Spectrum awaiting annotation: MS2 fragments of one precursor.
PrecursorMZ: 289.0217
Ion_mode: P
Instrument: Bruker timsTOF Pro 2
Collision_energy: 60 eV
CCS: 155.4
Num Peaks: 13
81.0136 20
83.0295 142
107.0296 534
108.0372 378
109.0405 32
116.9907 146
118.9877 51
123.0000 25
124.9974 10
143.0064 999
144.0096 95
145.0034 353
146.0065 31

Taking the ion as [M+H]+, the neutral mass is 289.0217 - 1.0073 = 288.0144 Da.
Formula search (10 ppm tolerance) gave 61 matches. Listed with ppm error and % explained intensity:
C6H7F3N4O4S +1.4 ppm, 100%
C11H10ClFN2O2S +3.0 ppm, 100%
C11H4F4N2O3 -4.8 ppm, 100%
Coverage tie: C11H10ClFN2O2S and C11H4F4N2O3. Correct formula C11H10ClFN2O2S, mass error +3.0 ppm, RDBE 7.
The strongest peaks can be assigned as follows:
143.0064 C7H5ClF+, loss of C4H6N2O2S
108.0372 C7H5F+, loss of C4H6ClN2O2S
107.0296 C7H4F+, loss of C4H7ClN2O2S
Substructures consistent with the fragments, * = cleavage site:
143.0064 *Cc1ccc(F)cc1Cl
108.0372 *Cc1ccc(F)cc1*
107.0296 *Cc1ccc(F)cc1*
Formula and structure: C11H10ClFN2O2S; CS(=O)(=O)c1nccn1Cc1ccc(F)cc1Cl
